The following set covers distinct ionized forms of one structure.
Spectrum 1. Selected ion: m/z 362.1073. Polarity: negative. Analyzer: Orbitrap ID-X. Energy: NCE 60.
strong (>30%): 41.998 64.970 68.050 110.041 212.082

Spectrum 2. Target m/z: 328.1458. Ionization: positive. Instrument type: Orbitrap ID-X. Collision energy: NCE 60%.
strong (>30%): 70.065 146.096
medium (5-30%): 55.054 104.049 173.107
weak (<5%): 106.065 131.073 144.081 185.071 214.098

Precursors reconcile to 327.1379 from 362.1073 as [M+Cl]-, 327.1385 from 328.1458 as [M+H]+.
Provide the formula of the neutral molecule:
C18H18FN3O2
Interpreted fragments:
from the [M+Cl]- precursor, 110.041 C6H5FN-, 68.050 C4H6N-, 41.998 CNO-
Write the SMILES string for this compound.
O=C(Nc1cccc(F)c1)NC1CCCN(c2ccccc2)C1=O
